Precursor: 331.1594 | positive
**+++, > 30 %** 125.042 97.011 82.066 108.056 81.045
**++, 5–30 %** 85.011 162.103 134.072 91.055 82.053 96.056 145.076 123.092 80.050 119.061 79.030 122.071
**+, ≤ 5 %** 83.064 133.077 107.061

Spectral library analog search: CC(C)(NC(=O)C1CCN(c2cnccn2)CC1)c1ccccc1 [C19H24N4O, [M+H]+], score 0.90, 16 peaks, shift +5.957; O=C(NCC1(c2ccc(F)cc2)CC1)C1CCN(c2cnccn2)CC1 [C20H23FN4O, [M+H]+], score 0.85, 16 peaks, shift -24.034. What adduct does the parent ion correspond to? [M+H]+. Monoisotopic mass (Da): 330.1514. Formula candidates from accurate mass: C9H24ClFN8S (+1.2 ppm), C17H22N4OS (+2.1 ppm), C15H24FN2O3P (+3.8 ppm), C10H23FN4O7 (-8.9 ppm); 45 CHNOPSFCl formulas within 10 ppm. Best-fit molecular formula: C17H22N4OS. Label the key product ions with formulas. 162.103 C9H12N3+; 134.072 C7H8N3+; 125.042 C7H9S+; 108.056 C5H6N3+; 96.056 C4H6N3+; 85.011 C4H5S+; 82.066 C5H8N+; 81.045 C4H5N2+. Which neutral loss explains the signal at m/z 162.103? C8H11NOS. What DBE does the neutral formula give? 9. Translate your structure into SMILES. CC(C)(NC(=O)C1CCN(c2cnccn2)CC1)c1cccs1. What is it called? 1-(pyrazin-2-yl)-N-[2-(thiophen-2-yl)propan-2-yl]piperidine-4-carboxamide. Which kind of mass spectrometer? Bruker timsTOF Pro 2. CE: 60 eV. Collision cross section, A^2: 171.7.
